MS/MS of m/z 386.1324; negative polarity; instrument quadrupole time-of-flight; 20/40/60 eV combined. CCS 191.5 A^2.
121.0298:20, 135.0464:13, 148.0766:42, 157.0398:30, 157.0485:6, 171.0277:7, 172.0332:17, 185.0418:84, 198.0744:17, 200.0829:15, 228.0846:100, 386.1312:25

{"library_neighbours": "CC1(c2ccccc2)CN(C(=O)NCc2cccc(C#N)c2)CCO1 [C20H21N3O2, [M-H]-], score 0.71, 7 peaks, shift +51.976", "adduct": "[M-H]-", "formula": "C20H19F2N3O3", "smiles": "N#Cc1cccc(CNC(=O)N2CCOC(c3cccc(OC(F)F)c3)C2)c1", "name": "N-[(3-cyanophenyl)methyl]-2-[3-(difluoromethoxy)phenyl]morpholine-4-carboxamide"}
